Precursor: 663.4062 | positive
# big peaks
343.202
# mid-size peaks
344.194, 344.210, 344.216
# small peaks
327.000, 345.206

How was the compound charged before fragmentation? [2M+Na]+
What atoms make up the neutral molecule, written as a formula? C18H28N2O3
MS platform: Bruker timsTOF Pro 2
Energy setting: 20 eV
